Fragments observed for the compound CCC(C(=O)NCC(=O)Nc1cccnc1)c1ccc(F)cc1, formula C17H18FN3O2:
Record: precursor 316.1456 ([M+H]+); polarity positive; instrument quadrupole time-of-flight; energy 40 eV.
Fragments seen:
95.061 28
107.061 19
109.046 100 C7H6F+
135.056 2
137.077 20 C9H10F+
152.082 15 C7H10N3O+
166.104 2 C10H13FN+
